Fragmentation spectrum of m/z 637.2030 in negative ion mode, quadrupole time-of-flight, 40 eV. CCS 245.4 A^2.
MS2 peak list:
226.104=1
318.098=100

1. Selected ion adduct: [2M-H]-
2. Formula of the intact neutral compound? C14H19F2NO3S
